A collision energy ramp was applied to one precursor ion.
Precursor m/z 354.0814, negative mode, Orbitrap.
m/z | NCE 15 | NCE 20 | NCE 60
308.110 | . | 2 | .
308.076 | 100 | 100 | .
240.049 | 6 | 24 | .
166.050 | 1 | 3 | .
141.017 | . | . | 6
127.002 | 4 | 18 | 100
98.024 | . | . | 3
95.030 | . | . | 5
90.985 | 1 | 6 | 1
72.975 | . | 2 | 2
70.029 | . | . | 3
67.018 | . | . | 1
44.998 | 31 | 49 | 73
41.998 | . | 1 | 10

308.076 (C15H15FNO3S-) is most intense at low collision energy but is overtaken by 127.002 (C6H4FS-) at high collision energy.
adduct	[M+HCOO]-
fragments	308.076 C15H15FNO3S-, 127.002 C6H4FS-
formula	C15H16FNO3S
smiles	C(C)(O)(CNC(=O)CSc1ccc(F)cc1)c1ccco1
